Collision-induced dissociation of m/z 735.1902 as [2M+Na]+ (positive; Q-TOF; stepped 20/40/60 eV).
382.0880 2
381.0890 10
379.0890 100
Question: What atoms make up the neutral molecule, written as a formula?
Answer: C19H17FN2O2S
